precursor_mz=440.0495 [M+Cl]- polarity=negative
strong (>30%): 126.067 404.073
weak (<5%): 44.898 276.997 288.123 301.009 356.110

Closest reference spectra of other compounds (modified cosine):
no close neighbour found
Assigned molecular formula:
C17H20BrN5O2
Write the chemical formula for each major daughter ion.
404.073 C17H19BrN5O2-
Molecular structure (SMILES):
CN(C)Cc1nc(C(C)(C)NC(=O)c2cc3ccc(Br)cc3[nH]2)no1
Which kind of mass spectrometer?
Orbitrap ID-X
CE:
NCE 20%
